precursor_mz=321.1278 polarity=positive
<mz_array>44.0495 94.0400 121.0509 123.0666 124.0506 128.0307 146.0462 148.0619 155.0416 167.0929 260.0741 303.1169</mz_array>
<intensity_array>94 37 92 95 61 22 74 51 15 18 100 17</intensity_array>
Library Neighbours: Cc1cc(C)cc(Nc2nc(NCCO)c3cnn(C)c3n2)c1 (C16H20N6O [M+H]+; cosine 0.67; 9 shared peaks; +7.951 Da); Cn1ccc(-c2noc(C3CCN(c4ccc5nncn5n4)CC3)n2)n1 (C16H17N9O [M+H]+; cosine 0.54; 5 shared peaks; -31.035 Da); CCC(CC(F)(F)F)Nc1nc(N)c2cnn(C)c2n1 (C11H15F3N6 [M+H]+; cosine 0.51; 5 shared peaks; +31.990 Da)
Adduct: [M+H]+
Candidate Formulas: C24H16O (+1.3 ppm), C14H14F2N6O (+2.5 ppm), C10H19F3N2O6 (+3.1 ppm), C12H20N2O8 (-4.5 ppm); 25 CHNOPSFCl formulas within 5 ppm
Formula: C14H14F2N6O
Smiles: c1(Nc2nc(NCCO)c3cnn(C)c3n2)ccc(F)c(F)c1
Name: 2-((6-((3,4-difluorophenyl)amino)-1-methyl-1H-pyrazolo[3,4-d]pyrimidin-4-yl)amino)ethanol
Instrument: Orbitrap ID-X
Collision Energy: 60% (normalized)
